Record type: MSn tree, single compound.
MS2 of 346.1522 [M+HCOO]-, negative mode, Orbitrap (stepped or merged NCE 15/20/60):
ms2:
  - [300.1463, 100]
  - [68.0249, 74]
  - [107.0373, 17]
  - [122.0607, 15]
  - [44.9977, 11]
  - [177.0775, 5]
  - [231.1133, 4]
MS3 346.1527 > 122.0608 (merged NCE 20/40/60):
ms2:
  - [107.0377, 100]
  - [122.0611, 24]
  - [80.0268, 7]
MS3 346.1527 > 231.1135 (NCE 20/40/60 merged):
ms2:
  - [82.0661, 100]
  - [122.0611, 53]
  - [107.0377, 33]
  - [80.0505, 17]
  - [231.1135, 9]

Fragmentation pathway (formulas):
C16H20N5O4- -(C9H12N4O3)-> C7H8NO-
C16H20N5O4- -(C3H5N3O2)-> C13H15N2O2-
{"formula": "C15H19N5O2", "smiles": "n1cncn1CC1CCCN1C(=O)Nc1cccc(OC)c1"}
